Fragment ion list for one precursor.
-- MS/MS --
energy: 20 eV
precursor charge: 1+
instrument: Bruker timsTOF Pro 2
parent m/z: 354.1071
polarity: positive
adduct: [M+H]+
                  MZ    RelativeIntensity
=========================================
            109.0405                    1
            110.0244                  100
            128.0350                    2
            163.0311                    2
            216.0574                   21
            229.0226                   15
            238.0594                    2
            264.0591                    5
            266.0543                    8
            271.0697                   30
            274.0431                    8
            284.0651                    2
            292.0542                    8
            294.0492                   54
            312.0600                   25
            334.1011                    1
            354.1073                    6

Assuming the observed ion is [M+H]+, M is 354.1071 - 1.0073 = 353.0998 Da.
97 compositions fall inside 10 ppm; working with C16H14F3N3O3 (+3.1 ppm; RDBE 10).
Peak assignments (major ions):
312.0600 C13H9F3N3O3+, loss of propene (C3H6)
294.0492 C13H7F3N3O2+, loss of C3H8O
292.0542 C13H8F2N3O3+, loss of C3H7F
271.0697 C12H10F3N2O2+, loss of C4H5NO
266.0543 C12H7F3N3O+, loss of C4H8O2
229.0226 C9H4F3N2O2+, loss of C7H11NO
ID: Cc1cc(-c2nc(-c3ccc(OC(C)C)cc3C(F)(F)F)no2)no1  FORMULA: C16H14F3N3O3
